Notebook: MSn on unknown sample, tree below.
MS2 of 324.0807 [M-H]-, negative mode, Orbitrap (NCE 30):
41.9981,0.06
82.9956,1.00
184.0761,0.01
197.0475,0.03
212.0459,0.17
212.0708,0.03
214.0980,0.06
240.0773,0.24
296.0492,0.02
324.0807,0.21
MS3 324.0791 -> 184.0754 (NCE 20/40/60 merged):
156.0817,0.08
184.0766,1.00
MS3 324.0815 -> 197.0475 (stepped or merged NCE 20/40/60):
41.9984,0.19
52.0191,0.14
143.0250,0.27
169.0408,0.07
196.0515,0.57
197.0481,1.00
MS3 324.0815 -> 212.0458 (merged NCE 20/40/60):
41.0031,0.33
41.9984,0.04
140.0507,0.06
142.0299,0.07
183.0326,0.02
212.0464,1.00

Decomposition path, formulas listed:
C17H14N3O2S- -(C5H4N2OS)-> C12H10NO-
C17H14N3O2S- -(C6H8S)-> C11H6N3O2-
Predicted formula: C17H15N3O2S. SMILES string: c1ccc(C(=O)Nc2cccc(-c3ccc(OCC)nn3)c2)s1.
